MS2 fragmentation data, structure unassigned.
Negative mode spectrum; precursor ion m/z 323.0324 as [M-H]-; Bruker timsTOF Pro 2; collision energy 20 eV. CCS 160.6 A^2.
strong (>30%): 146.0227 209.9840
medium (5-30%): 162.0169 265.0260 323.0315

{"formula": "C11H11F3N2O4S", "smiles": "C=CCN(CC(=O)O)S(=O)(=O)c1cccnc1C(F)(F)F"}
